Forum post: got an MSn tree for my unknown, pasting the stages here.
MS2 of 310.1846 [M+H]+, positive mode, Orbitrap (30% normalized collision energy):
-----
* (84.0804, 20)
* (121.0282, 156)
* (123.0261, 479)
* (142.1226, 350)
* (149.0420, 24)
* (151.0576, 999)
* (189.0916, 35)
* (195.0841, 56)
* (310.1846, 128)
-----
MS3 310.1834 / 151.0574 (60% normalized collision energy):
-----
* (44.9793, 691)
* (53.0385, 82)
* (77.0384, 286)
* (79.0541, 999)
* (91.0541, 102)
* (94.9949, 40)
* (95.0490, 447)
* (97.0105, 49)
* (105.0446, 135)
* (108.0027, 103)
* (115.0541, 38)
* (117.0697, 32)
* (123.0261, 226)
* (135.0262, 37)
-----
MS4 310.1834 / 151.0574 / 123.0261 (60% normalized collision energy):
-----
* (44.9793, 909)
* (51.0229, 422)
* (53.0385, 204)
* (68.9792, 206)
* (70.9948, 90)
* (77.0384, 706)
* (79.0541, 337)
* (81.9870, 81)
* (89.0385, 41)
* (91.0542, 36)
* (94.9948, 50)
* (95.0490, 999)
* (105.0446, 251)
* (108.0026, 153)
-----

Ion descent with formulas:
C17H28NO2S+, minus C8H17NO2 gives C9H11S+, minus C2H4 gives C7H7S+
- What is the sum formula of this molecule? C17H27NO2S
- SMILES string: Cc1ccc(SCCOCCN2CC(C)OC(C)C2)cc1
